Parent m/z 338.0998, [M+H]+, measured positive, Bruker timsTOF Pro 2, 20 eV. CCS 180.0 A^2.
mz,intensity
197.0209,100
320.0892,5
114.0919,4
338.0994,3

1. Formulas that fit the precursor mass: C11H22ClF2NO4S (-0.3 ppm), C15H19N3O2S2 (+1.9 ppm), C12H17F6NOS (-2.9 ppm), C9H13F2N7O5 (-6.2 ppm); 82 CHNOPSFCl formulas within 10 ppm
2. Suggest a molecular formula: C15H19N3O2S2
3. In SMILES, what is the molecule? CC(=O)NC(C(=O)Nc1nc(-c2ccc(C)s2)cs1)C(C)C
